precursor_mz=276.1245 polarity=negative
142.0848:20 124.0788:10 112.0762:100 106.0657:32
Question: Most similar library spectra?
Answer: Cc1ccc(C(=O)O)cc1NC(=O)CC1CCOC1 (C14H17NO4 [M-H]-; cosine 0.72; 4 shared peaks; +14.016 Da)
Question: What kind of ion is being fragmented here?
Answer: [M-H]-
Question: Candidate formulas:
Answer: C8H19N7O2S (-1.1 ppm), C15H19NO4 (+1.3 ppm), C12H20FNO5 (-2.8 ppm), C8H16FN7O3 (+6.9 ppm); 14 CHNOPSFCl formulas within 10 ppm
Question: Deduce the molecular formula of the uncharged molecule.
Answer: C15H19NO4
Question: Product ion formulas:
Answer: 142.0848 C7H12NO2-, 112.0762 C6H10NO-, 106.0657 C7H8N-
Question: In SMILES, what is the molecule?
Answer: Cc1ccc(C(=O)O)cc1NC(=O)CC1CCOCC1
Question: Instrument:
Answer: Bruker timsTOF Pro 2
Question: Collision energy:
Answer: 60 eV
Question: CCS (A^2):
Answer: 170.7
